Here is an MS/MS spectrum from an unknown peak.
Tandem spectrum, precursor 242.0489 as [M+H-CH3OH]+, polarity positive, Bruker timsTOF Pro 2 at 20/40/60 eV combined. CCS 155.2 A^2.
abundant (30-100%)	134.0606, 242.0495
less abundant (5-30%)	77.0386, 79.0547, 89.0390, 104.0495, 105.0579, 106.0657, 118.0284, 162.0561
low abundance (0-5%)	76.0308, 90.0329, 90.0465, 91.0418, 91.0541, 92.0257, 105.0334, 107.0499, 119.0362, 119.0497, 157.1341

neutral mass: 273.0671
fragments: 162.0561 C9H8NO2+; 134.0606 C8H8NO+; 106.0657 C7H8N+; 105.0579 C7H7N+; 104.0495 C7H6N+; 89.0390 C7H5+; 79.0547 C6H7+; 77.0386 C6H5+
formula: C11H15NO5S
rdbe: 5
groups: ester; methoxy; sulfonamide; benzene ring
smiles: COC(=O)c1cc(CNS(C)(=O)=O)ccc1OC
